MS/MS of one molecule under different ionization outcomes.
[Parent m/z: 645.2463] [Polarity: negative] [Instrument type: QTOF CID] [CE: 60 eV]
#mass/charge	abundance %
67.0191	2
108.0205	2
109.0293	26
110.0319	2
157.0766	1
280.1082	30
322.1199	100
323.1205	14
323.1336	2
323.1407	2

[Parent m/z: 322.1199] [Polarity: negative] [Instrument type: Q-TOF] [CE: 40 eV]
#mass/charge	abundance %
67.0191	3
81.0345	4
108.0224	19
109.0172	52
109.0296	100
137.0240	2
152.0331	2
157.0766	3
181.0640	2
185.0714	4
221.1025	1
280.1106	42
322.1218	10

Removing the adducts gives 323.1268 from 645.2463 as [2M-H]-, 323.1272 from 322.1199 as [M-H]-.
formula	C18H17N3O3
fragments	from the [M-H]- precursor, 280.1106 C16H14N3O2-, 185.0714 C11H9N2O-, 157.0766 C10H9N2-, 109.0296 C6H5O2-, 81.0345 C5H5O-
smiles	Cn1cc(-c2cccc(CNC(=O)c3cc(O)cc(O)c3)c2)cn1
